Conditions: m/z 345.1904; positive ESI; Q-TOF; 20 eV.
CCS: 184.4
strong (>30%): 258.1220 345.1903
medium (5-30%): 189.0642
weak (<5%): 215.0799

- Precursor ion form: [M+H]+
- Possible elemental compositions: C12H25N8O2P (-2.0 ppm), C16H23F3N4O (+2.1 ppm), C16H26F2N4S (-4.4 ppm); 45 CHNOPSFCl formulas within 10 ppm
- Formula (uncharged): C16H23F3N4O
- Ion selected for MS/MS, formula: C16H24F3N4O+
- Notes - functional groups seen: amide; tertiary amine; pyridine; piperazine; trifluoromethyl
- Structure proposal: CC(C)NC(=O)C(C)N1CCN(c2cc(C(F)(F)F)ccn2)CC1
